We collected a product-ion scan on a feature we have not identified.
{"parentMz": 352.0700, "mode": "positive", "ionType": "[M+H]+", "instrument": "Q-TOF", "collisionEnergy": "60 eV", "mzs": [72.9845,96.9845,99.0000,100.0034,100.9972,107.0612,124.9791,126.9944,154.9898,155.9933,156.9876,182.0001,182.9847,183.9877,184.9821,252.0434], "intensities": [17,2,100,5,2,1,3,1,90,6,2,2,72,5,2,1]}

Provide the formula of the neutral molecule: C15H14ClN3O5. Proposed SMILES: O=C(NC1COCC1Oc1cn[nH]c1)c1cc(Cl)c2c(c1)OCO2. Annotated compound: 7-chloro-N-[(3S,4S)-4-(1H-pyrazol-4-yloxy)oxolan-3-yl]-1,3-dioxaindane-5-carboxamide.
